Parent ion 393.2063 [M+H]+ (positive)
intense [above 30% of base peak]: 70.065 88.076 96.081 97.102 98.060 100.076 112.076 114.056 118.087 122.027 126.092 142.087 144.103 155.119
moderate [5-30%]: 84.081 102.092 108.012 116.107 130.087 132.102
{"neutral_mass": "392.1981", "formula": "C17H32N2O6S", "smiles": "CC1CCCCC1OCCN1CCOC(CN(CC(=O)O)S(C)(=O)=O)C1", "instrument": "Bruker timsTOF Pro 2", "collision_energy": "60 eV", "ccs": "191.9"}
